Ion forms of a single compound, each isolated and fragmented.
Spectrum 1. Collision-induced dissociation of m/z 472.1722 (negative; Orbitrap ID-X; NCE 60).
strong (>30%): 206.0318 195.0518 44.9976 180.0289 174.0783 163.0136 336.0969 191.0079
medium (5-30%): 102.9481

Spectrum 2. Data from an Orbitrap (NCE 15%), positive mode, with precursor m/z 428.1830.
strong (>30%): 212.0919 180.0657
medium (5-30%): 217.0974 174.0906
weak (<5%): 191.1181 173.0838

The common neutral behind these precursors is 427.1740 from 472.1722 as [M+HCOO]-, 427.1757 from 428.1830 as [M+H]+.
- What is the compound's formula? C22H25N3O6
- What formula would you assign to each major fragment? from the [M+HCOO]- precursor, 44.9976 CHO2-
- Assigned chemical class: Benzene and substituted derivatives / Benzoic acids and derivatives
- Annotated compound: methyl 4,5-dimethoxy-2-({[2-(5-methoxy-1H-indol-3-yl)ethyl]carbamoyl}amino)benzoate
- SMILES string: COC(=O)c1cc(OC)c(OC)cc1NC(=O)NCCc1c[nH]c2ccc(OC)cc12
